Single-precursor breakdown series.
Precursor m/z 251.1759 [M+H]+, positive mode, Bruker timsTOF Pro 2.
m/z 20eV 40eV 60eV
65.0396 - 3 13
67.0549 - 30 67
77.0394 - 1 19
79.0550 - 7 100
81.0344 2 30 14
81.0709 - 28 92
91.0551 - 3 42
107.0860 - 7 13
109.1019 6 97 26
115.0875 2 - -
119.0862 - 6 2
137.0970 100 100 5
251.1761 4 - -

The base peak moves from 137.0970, C9H13O+, at the lowest energy to 79.0550, C6H7+, at the highest.
{"fragments": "137.0970 C9H13O+, 109.1019 C8H13+, 107.0860 C8H11+, 91.0551 C7H7+, 81.0709 C6H9+, 81.0344 C5H5O+, 79.0550 C6H7+, 77.0394 C6H5+", "formula": "C14H22N2O2", "smiles": "CC1(C)CC=C(C(=O)N(C)C2CCNC2=O)CC1"}
